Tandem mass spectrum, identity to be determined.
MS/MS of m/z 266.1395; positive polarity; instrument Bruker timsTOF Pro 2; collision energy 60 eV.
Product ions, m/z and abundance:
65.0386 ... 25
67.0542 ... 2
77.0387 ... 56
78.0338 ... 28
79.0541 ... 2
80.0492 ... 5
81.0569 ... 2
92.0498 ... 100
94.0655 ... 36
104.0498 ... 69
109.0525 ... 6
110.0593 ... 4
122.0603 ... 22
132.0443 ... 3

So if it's [M+H]+, the molecule itself is 266.1395 - 1.0073 = 265.1322 Da.
There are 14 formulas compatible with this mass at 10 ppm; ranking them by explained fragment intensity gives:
C15H15N5 -2.0 ppm, 100%
C14H19NO4 +3.1 ppm, 100%
C12H16FN5O -6.3 ppm, 100%
C14H20ClN3 -8.9 ppm, 99%
Equal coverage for C14H19NO4 and C15H15N5 in the MS/MS; the formula we report is C14H19NO4 (+3.1 ppm, RDBE 6).
Fragment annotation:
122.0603 C7H8NO+, loss of C7H12O3
109.0525 C6H7NO+, loss of C8H13O3
104.0498 C7H6N+, loss of C7H14O4
94.0655 C6H8N+, loss of C8H12O4
92.0498 C6H6N+, loss of C8H14O4
80.0492 C5H6N+, loss of C9H14O4
78.0338 C5H4N+, loss of C9H16O4
77.0387 C6H5+, loss of C8H15NO4; phenyl
65.0386 C5H5+, loss of C9H15NO4
Structural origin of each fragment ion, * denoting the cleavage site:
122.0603 *COc1cccc(N*)c1
109.0525 *Nc1cccc(O*)c1
94.0655 *Nc1cccc(*)c1
92.0498 *Nc1cccc(*)c1
Match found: C14H19NO4 / CC(C)C(=O)Nc1cccc(OCC(=O)OCC)c1
